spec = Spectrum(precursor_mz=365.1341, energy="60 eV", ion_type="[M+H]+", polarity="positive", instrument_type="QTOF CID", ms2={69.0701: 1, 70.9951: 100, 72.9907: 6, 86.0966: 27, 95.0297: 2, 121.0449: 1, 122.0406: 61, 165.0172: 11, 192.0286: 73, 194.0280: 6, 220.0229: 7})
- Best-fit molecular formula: C18H21FN2O3S
- Structure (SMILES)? s1cc(CC(=O)NC(CC(C)C)C(=O)OC)nc1-c1ccc(F)cc1
- What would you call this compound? methyl 2-{2-[2-(4-fluorophenyl)-1,3-thiazol-4-yl]acetamido}-4-methylpentanoate
